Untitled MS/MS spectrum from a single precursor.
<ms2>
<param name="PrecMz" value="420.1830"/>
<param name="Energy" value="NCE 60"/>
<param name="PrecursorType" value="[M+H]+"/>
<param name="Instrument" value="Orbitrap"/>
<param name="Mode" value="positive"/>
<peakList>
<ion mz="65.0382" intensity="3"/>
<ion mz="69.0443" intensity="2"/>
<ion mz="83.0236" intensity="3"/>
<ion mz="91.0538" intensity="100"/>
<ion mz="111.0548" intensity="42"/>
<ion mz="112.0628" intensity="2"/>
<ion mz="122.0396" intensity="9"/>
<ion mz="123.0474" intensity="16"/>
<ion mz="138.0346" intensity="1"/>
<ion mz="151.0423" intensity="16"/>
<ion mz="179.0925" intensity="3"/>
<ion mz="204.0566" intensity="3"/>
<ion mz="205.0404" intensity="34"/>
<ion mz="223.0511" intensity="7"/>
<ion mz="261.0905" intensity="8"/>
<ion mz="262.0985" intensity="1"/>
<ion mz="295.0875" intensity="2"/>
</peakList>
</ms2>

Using [M+H]+, the arithmetic 420.1830 - 1.0073 gives 419.1757 Da for M.
How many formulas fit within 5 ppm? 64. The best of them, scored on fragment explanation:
C23H22FN5O2 -0.1 ppm, 100%
C16H30N5O4PS +0.3 ppm, 100%
C14H24F2N9O2P -0.3 ppm, 100%
Equal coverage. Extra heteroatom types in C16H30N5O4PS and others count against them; C23H22FN5O2 stands (-0.1 ppm, RDBE 15).
Key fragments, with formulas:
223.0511 C13H7N2O2+, loss of C10H16FN3
205.0404 C10H6FN2O2+, loss of C13H17N3
204.0566 C10H7FN3O+, loss of C13H16N2O
91.0538 C7H7+, loss of C16H16FN5O2; benzyl/tropylium
Which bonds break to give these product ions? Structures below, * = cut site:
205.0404 *Oc1cn(-c2ccc(F)cc2)nc1C(*)=O
204.0566 *NC(=O)c1nn(-c2ccc(F)cc2)cc1*
91.0538 *Cc1ccccc1
Our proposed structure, O=C(NCCCn1ccnc1)c1nn(-c2ccc(F)cc2)cc1OCc1ccccc1, matches the formula C23H22FN5O2.
